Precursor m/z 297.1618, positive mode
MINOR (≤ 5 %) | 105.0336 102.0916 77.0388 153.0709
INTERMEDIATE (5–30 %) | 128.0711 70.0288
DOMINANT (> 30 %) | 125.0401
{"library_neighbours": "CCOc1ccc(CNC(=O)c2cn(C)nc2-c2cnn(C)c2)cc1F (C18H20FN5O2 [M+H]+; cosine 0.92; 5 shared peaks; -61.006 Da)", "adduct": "[M+H]+", "formula": "C15H21FN2O3", "smiles": "C1COC(C)CN1C(=O)NCc1ccc(OCC)c(F)c1", "instrument": "Bruker timsTOF Pro 2", "collision_energy": "40 eV", "ccs": "173.4"}
